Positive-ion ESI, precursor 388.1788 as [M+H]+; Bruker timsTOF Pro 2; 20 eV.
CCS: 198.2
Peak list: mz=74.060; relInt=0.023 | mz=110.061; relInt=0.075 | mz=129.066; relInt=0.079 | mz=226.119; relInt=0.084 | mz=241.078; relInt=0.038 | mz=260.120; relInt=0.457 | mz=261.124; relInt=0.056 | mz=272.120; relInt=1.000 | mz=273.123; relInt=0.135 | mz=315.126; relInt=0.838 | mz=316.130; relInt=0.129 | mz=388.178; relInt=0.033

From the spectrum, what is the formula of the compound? C19H22FN5O3. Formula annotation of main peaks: 315.126 C16H16FN4O2+; 272.120 C15H15FN3O+; 260.120 C14H15FN3O+; 241.078 C14H10FN2O+; 226.119 C10H16N3O3+; 129.066 C5H9N2O2+. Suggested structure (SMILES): CN1C(=O)CC(CNC(=O)N2CCCO2)C1c1cnn(-c2ccc(F)cc2)c1.
